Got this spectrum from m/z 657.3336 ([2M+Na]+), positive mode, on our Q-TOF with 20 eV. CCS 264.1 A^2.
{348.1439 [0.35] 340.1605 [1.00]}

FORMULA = C15H22F3N3O
FRAGMENTS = 340.1605 C15H22F3N3NaO+
